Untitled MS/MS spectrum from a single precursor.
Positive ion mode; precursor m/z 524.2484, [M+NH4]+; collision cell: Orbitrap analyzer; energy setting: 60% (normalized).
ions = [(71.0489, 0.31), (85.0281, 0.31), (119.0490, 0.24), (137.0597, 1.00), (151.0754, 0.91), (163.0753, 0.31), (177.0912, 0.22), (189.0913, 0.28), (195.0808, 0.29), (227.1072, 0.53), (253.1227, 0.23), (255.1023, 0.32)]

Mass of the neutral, [M+NH4]+ basis: 524.2484 - 18.0338 = 506.2146 Da
Candidate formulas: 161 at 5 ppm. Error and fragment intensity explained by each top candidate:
C20H27FN10O5 -0.8 ppm, 100%
C31H36ClO2P +0.8 ppm, 100%
C26H34O10 -1.2 ppm, 100%
Coverage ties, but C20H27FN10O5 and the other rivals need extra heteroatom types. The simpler C26H34O10 is right (-1.2 ppm; RDBE 10).
Interpretation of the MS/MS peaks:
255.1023 C16H15O3+, loss of C10H23NO7
253.1227 C17H17O2+, loss of C9H21NO8
189.0913 C12H13O2+, loss of C14H25NO8
163.0753 C10H11O2+, loss of C16H27NO8
151.0754 C9H11O2+, loss of C17H27NO8
137.0597 C8H9O2+, loss of C18H29NO8
119.0490 C8H7O+, loss of C18H31NO9
85.0281 C4H5O2+, loss of C22H33NO8
71.0489 C4H7O+, loss of C22H31NO9
Substructures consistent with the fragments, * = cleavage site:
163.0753 *c1cc(CCCO)cc(OC)c1*
85.0281 *C(C)C(O)C(*)O
Verdict: Icariside E4, formula C26H34O10, SMILES COc1cc(C2Oc3c(OC)cc(CCCO)cc3C2CO)ccc1OC1OC(C)C(O)C(O)C1O.
Remember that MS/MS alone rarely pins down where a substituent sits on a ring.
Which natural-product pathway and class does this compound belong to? Shikimates and Phenylpropanoids; Lignans
Taxa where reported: Acer truncatum, Acer saccharum
